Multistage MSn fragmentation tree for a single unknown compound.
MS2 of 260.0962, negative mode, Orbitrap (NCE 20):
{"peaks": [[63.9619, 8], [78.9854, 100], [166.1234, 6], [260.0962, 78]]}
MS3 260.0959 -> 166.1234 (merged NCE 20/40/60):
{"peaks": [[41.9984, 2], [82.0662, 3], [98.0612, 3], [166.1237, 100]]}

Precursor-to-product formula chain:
C11H18NO4S- -(CH2O3S)-> C10H16NO-
1. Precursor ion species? [M-H]-
2. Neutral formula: C11H19NO4S
3. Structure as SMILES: S(C)(=O)(=O)CC1(C(=O)NC2CCCC2)COC1
